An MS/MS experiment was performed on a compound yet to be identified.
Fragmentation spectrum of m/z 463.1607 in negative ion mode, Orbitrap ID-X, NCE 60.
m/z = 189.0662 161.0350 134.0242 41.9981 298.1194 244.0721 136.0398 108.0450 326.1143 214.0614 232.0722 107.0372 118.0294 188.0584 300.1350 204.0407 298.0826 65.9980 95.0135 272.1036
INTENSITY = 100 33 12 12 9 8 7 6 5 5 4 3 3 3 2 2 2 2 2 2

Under [M-H]-, neutral M equals 463.1607 + 1.0073 = 464.1680 Da.
Candidate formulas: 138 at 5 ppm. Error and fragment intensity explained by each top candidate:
C17H21FN10O5 -0.1 ppm, 100%
C15H23F3N10O2S +0.3 ppm, 100%
C24H24N4O6 -3.5 ppm, 100%
Tie-break: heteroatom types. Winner C24H24N4O6 (-3.5 ppm, RDBE 15); runner-up C17H21FN10O5 needs more element kinds.
Interpreting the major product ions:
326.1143 C17H16N3O4-, loss of C7H7NO2
298.1194 C16H16N3O3-, loss of C8H7NO3
244.0721 C12H10N3O3-, loss of C12H13NO3
189.0662 C10H9N2O2-, loss of C14H14N2O4
161.0350 C8H5N2O2-, loss of C16H18N2O4
136.0398 C7H6NO2-, loss of C17H17N3O4
134.0242 C7H4NO2-, loss of C17H19N3O4
108.0450 C6H6NO-, loss of C18H17N3O5
41.9981 CNO-, loss of C23H23N3O5; cyanate
Matched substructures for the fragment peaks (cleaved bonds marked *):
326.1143 *C(=O)C1CCN(C(=O)c2ccc3c(=O)n(CC)c(=O)[nH]c3c2)CC1
298.1194 *C1CCN(C(=O)c2ccc3c(=O)n(CC)c(=O)[nH]c3c2)CC1
189.0662 *c1ccc2c(=O)n(CC)c(=O)[nH]c2c1
161.0350 *c1ccc2c(=O)n(*)c(=O)[nH]c2c1
Identified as CCn1c(=O)[nH]c2cc(C(=O)N3CCC(C(=O)Nc4ccc5c(c4)OCO5)CC3)ccc2c1=O (molecular formula C24H24N4O6).
